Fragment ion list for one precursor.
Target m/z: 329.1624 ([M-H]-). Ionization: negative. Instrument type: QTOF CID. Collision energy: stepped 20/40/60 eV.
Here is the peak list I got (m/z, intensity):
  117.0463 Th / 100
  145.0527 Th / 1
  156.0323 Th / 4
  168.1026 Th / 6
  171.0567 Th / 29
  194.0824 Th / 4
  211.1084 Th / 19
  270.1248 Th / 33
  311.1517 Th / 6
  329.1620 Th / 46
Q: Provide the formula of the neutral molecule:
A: C17H22N4O3
Q: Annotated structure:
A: C1CN(C(C)C(=O)Nc2ccccc2C#N)CC(O)(CC(N)=O)C1
